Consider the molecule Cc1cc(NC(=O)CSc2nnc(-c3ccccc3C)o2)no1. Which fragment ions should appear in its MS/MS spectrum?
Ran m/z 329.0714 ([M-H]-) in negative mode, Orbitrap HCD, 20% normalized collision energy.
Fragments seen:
mz = np.array([97.0399,122.0355,191.0274,255.0875])
intensity = np.array([15,11,46,100])
ann = ["C4H5N2O-","","C9H7N2OS-",""]
